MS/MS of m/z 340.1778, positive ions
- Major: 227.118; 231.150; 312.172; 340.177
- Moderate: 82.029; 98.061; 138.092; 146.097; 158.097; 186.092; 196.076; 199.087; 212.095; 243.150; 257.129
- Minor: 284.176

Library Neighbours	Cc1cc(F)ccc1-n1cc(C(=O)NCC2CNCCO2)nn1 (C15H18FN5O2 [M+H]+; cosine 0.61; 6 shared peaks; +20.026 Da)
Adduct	[M+H]+
Formula	C18H21N5O2
Fragments	231.150 C14H19N2O+; 227.118 C14H15N2O+; 199.087 C12H11N2O+; 186.092 C12H12NO+; 158.097 C11H12N+; 146.097 C10H12N+; 98.061 C5H8NO+; 82.029 C4H4NO+
Rdbe	11
Smiles	Cn1nncc1C(=O)N1CC(CCN2CCCC2=O)c2ccccc21
Instrument	Bruker timsTOF Pro 2
Collision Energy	20 eV
Ccs	179.4
